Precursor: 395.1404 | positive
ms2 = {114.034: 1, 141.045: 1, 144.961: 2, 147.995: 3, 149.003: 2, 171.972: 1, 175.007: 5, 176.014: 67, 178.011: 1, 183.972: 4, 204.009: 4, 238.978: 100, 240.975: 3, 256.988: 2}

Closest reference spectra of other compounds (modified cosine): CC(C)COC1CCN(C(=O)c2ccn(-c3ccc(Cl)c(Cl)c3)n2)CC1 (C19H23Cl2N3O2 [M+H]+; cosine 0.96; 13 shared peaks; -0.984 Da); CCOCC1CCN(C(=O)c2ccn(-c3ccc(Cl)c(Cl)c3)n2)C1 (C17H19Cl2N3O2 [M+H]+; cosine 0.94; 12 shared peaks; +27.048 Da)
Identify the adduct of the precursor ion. [M+H]+
Formulas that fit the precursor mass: C19H24Cl2N4O (+1.0 ppm), C15H28ClN4O2PS (-7.1 ppm), C11H25Cl2FN6O4 (+8.3 ppm), C10H25ClFN6O5P (+8.8 ppm), C17H25ClF2N2O2S (+9.6 ppm); 156 CHNOPSFCl formulas within 10 ppm
Which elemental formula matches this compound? C19H24Cl2N4O
Identify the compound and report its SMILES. CN(C)CCC1CCN(C(=O)c2ccn(-c3ccc(Cl)c(Cl)c3)n2)CC1
Instrument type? Bruker timsTOF Pro 2
Which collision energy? 60 eV
Collision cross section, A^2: 191.2
